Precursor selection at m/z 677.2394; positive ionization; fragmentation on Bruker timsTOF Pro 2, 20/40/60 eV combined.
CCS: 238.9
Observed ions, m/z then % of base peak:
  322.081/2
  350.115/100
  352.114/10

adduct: [2M+Na]+
formula: C14H21N3O4S
